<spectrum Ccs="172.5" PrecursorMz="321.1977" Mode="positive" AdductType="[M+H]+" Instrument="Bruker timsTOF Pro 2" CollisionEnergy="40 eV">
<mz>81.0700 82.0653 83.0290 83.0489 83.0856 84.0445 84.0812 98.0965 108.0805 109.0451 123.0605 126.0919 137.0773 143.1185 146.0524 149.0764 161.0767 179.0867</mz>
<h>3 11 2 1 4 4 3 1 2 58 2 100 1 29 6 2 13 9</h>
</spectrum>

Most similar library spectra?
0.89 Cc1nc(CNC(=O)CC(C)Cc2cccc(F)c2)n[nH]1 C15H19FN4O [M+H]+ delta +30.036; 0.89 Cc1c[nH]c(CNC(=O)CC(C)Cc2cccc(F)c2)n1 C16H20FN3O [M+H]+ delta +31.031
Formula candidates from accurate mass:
C19H29O2P (-0.3 ppm), C18H25FN2O2 (+1.3 ppm), C13H25F5N2O (+5.4 ppm); 18 CHNOPSFCl formulas within 10 ppm
Proposed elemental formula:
C18H25FN2O2
Fragmentation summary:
143.1185 C7H15N2O+; 126.0919 C7H12NO+; 109.0451 C7H6F+
Proposed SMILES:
CC(CC(=O)NCC1CC(=O)NC(C)C1)Cc1cccc(F)c1
Common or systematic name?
4-(3-fluorophenyl)-3-methyl-N-[(2-methyl-6-oxopiperidin-4-yl)methyl]butanamide
